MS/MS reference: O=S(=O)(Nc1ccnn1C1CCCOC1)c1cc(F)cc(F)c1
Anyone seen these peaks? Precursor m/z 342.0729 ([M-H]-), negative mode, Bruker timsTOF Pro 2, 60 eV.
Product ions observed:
- abundant (over 30%): 113.021,93.015
- less abundant (5 to 30%): 82.042,176.983,177.027,129.016,73.009
- low abundance (up to 5%): 192.038,107.049,122.036,194.052,89.004,128.031,65.015,136.088,152.032
